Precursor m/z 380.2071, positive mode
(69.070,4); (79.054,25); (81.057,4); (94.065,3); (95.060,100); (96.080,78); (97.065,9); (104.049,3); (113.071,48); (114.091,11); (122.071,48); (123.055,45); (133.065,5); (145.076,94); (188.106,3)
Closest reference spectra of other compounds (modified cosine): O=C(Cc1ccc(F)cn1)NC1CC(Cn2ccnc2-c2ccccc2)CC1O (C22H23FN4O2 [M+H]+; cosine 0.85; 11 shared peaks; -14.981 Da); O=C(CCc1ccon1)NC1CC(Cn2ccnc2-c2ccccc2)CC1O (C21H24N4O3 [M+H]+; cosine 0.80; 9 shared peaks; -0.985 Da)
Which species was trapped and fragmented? [M+H]+
Determine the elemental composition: C21H25N5O2
Which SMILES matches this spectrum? Cc1cc(CC(=O)NC2CC(Cn3ccnc3-c3ccccc3)CC2O)n[nH]1
Instrument: Orbitrap ID-X
Which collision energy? NCE 60
